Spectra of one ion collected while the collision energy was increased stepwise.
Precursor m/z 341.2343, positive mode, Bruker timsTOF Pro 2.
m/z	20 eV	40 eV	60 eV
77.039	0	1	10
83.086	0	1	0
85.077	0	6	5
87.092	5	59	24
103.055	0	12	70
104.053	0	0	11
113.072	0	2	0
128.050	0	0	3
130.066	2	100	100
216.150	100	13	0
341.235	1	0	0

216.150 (C13H18N3+) dominates at low energy and 130.066 (C9H8N+) at high energy.
1. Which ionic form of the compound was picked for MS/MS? [M+H]+
2. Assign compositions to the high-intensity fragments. 216.150 C13H18N3+; 130.066 C9H8N+; 103.055 C8H7+; 87.092 C4H11N2+; 77.039 C6H5+
3. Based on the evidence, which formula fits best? C20H28N4O
4. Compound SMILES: CC(c1cccc(C#N)c1)N1CCN(C(=O)NC2CCCCC2)CC1
